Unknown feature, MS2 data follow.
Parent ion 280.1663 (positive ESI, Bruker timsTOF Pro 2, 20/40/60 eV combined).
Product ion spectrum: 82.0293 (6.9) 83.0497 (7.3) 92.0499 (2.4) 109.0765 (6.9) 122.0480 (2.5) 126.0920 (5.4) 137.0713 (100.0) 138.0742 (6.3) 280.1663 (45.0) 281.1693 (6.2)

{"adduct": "[M+H]+", "formula": "C14H21N3O3", "groups": "amide, morpholine, pyrazole", "smiles": "CCc1nn(C)cc1C(=O)N1CCOC2(CCOC2)C1"}
